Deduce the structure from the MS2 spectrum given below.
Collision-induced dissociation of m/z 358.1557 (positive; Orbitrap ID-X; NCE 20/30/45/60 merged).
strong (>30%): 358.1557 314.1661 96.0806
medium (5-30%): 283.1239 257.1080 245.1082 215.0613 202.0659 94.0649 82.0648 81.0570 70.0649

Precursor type [M+H]+; M(neutral) = 358.1557 - 1.0073 = 357.1484 Da.
Mass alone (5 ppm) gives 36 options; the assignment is C19H20FN3O3, error -1.2 ppm, RDBE 11.
Explaining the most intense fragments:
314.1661 C18H21FN3O+, loss of carbon dioxide (CO2)
283.1239 C17H16FN2O+, loss of C2H5NO2
257.1080 C15H14FN2O+, loss of C4H7NO2
96.0806 C6H10N+, loss of C13H11FN2O3
94.0649 C6H8N+, loss of C13H13FN2O3
82.0648 C5H8N+, loss of C14H13FN2O3
70.0649 C4H8N+, loss of C15H13FN2O3; pyrrolinium (proline/pyrrolidine immonium)
Verdict: Danofloxacin, formula C19H20FN3O3, SMILES CN1CC2CC1CN2c1cc2c(cc1F)c(=O)c(C(=O)O)cn2C1CC1.
Which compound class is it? Quinoline carboxylic acids
